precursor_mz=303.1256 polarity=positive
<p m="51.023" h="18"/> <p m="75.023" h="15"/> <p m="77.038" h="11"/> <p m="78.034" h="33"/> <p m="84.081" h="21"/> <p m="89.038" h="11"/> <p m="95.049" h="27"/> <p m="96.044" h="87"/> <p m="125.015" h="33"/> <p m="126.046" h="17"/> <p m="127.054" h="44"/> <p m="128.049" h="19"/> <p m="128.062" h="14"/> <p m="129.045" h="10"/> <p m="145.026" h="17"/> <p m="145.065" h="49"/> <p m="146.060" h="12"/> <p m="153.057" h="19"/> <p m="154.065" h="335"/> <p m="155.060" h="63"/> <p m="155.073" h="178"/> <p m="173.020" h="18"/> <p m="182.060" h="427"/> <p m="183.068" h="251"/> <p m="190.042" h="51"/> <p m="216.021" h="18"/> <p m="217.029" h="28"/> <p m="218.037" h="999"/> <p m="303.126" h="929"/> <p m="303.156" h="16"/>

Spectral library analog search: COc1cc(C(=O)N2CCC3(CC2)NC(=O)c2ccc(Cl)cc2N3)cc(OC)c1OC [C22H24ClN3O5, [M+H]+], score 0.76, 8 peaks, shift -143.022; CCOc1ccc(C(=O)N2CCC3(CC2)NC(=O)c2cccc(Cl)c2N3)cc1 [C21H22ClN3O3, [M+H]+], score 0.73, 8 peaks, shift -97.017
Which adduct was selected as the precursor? [M+H]+
Chemical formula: C17H19ClN2O
Marker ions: 125.015 = chlorobenzyl, 84.081 = tetrahydropyridinium (piperidine type)
Predicted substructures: tertiary amine, benzene ring, pyridine, piperidine, aryl chloride
In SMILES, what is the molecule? Clc1ccccc1Oc1ncccc1CN1CCCCC1
Which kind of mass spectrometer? Orbitrap ID-X, MSn scans merged into one pseudo-MS2
Energy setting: stepped or merged NCE 20/40/45/60
